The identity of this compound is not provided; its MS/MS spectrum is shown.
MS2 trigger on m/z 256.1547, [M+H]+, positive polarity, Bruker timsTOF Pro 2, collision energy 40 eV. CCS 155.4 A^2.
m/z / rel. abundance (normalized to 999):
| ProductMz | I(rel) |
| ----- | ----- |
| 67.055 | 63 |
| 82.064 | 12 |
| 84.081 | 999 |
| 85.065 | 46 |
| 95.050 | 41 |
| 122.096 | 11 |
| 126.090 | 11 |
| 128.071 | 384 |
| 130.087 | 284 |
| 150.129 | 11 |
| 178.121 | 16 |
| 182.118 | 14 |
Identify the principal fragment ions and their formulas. 130.087 C6H12NO2+, 128.071 C6H10NO2+, 85.065 C5H9O+, 84.081 C5H10N+, 67.055 C5H7+
Label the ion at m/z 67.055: C5H7+
Give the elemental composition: C13H21NO4
RDB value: 4
2D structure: C1CCCC(C(=O)O)N1C(=O)CC1(OC)CCC1
Proposed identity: (2R)-1-[2-(1-methoxycyclobutyl)acetyl]piperidine-2-carboxylic acid
